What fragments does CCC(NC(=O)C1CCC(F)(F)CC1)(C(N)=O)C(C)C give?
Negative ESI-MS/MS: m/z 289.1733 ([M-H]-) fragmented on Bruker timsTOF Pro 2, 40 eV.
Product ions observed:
strong (>30%): 143.120
medium (5-30%): 126.043 169.097 193.078 208.101 208.104 213.085 222.116 228.106 231.094 247.144 249.160 251.153 251.158 269.167
Collision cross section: 164.8
